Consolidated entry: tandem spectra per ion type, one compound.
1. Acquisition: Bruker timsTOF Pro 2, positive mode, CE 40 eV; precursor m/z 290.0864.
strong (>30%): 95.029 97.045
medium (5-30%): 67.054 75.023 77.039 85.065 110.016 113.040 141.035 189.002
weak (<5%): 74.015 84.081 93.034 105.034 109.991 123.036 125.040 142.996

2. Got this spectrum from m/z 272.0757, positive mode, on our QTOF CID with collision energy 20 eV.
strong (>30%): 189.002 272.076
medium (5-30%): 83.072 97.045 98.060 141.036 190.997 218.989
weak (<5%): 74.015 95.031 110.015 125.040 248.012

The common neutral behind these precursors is 289.0791 from 290.0864 as [M+H]+, 289.0790 from 272.0757 as [M+H-H2O]+.
Formula: C12H16FNO4S
Fragments: from the [M+H]+ precursor, 189.002 C7H6FO3S+; 113.040 C6H6FO+; 97.045 C6H6F+; 95.029 C6H4F+; 77.039 C6H5+
Smiles: S(=O)(=O)(NCC1CCCO1)c1cc(F)ccc1OC
Name: 5-fluoro-2-methoxy-N-[(oxolan-2-yl)methyl]benzene-1-sulfonamide
